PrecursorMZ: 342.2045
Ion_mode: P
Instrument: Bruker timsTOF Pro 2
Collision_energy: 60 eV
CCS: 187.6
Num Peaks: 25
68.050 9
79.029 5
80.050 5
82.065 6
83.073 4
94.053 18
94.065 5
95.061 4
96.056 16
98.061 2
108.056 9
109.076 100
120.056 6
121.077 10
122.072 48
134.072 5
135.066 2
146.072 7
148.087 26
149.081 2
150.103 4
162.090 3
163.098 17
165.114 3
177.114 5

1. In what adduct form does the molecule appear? [M+H]+
2. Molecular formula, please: C17H23N7O
3. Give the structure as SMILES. Cn1cnc2c1CCN(CC(=O)N1CCN(c3ncccn3)CC1)C2
